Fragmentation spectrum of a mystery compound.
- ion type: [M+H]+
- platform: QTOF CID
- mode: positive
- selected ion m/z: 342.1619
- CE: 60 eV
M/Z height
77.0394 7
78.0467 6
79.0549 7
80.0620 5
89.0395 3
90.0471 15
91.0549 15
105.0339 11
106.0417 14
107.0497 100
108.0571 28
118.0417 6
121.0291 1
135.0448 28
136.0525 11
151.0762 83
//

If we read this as [M+H]+, the neutral should be 342.1619 - 1.0073 = 341.1546 Da.
Elemental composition C19H20FN3O2 (+2.0 ppm, RDBE 11), picked from 47 formulas within 10 ppm.
Top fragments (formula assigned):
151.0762 C9H11O2+, loss of C10H10FN3
135.0448 C8H7O2+, loss of C11H14FN3
105.0339 C7H5O+, loss of C12H16FN3O
For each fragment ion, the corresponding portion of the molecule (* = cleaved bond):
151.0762 *Cc1ccc(OC)c(OC)c1
135.0448 *c1ccc(OC)c(OC)c1
Verdict: COc1ccc(CNc2cnn(-c3ccccc3F)c2C)cc1OC (formula C19H20FN3O2).
